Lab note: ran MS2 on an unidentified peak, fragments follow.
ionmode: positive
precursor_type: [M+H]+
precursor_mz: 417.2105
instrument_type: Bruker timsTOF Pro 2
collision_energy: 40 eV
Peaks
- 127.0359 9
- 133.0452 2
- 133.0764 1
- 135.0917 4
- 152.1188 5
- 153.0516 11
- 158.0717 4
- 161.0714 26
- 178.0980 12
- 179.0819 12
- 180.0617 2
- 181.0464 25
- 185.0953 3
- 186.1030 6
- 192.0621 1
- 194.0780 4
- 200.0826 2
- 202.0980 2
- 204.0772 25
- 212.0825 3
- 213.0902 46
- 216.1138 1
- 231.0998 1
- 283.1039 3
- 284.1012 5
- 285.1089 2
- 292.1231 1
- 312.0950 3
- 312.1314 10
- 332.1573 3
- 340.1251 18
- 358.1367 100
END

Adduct [M+H]+ -> M = 417.2105 - 1.0073 = 416.2032 Da
A 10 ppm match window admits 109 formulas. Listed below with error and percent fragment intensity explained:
C17H24N10O3 -0.1 ppm, 94%
C15H26F2N10S +0.4 ppm, 92%
C22H26F2N4O2 +2.0 ppm, 94%
Explained-intensity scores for C22H26F2N4O2 and C17H24N10O3 are indistinguishable; the molecular formula is C22H26F2N4O2 (+2.0 ppm, RDBE 11).
With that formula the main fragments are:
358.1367 C19H18F2N3O2+, loss of C3H9N
340.1251 C19H16F2N3O+, loss of C3H11NO
204.0772 C10H10N3O2+, loss of C12H17F2N
181.0464 C10H7F2O+, loss of C12H20N4O
178.0980 C9H12N3O+, loss of C13H15F2NO
161.0714 C9H9N2O+, loss of C13H18F2N2O
153.0516 C9H7F2+, loss of C13H20N4O2
Portions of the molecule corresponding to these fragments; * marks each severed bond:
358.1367 *C(=O)c1cnn2c1CC(CNC(=O)C1CC1c1c(F)cccc1F)CC2
204.0772 *C(=O)NCC1CCn2ncc(C(*)=O)c2C1
181.0464 *C(=O)C1CC1c1c(F)cccc1F
161.0714 *CC1CCn2ncc(C(*)=O)c2C1
Compound: CC(C)NC(=O)c1cnn2c1CC(CNC(=O)C1CC1c1c(F)cccc1F)CC2; Formula: C22H26F2N4O2
